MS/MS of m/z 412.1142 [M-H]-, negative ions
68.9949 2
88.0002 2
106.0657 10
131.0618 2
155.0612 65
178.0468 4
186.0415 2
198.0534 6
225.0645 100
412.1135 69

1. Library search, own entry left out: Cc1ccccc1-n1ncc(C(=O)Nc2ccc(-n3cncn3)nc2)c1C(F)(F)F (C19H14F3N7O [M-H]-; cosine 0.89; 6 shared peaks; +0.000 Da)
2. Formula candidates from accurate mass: C19H14F3N7O (+0.7 ppm), C21H17F2N3O4 (+6.7 ppm), C17H24N3O5PS (+9.8 ppm), C22H18F3N3S (+10.0 ppm); 184 CHNOPSFCl formulas within 10 ppm
3. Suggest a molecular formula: C19H14F3N7O
4. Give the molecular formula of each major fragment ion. 225.0645 C11H8F3N2-; 155.0612 C10H7N2-
5. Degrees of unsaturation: 15
6. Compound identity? 1-(3-methylphenyl)-N-[6-(2H-1,2,3-triazol-2-yl)pyridin-3-yl]-5-(trifluoromethyl)-1H-pyrazole-4-carboxamide
7. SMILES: c1(C(F)(F)F)c(C(=O)Nc2ccc(-n3nccn3)nc2)cnn1-c1cccc(C)c1
8. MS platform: Bruker timsTOF Pro 2
9. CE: 20/40/60 eV combined
10. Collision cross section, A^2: 201.1
